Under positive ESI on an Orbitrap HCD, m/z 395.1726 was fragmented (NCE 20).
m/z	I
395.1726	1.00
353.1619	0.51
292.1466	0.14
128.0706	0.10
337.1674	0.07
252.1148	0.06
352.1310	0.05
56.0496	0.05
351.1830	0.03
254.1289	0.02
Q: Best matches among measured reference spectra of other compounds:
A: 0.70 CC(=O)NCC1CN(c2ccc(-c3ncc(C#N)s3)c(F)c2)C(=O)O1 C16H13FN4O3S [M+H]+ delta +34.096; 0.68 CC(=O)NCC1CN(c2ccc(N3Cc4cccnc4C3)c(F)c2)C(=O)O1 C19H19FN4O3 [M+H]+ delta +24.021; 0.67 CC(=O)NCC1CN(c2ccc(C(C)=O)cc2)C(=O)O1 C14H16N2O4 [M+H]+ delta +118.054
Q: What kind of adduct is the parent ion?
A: [M+H]+
Q: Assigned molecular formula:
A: C18H23FN4O5
Q: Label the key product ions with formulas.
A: 353.1619 C16H22FN4O4+; 337.1674 C16H22FN4O3+; 292.1466 C15H19FN3O2+; 252.1148 C12H15FN3O2+; 128.0706 C6H10NO2+
Q: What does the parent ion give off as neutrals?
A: C2H2O (ketene) to 353.1619
Q: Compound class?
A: Piperazines
Q: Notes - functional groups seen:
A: amide; alcohol; aniline nitrogen; carbamate; benzene ring; piperazine; aryl fluoride
Q: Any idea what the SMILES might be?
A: CC(=O)NCC1CN(c2ccc(N3CCN(C(=O)CO)CC3)c(F)c2)C(=O)O1
Q: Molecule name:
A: Eperezolid
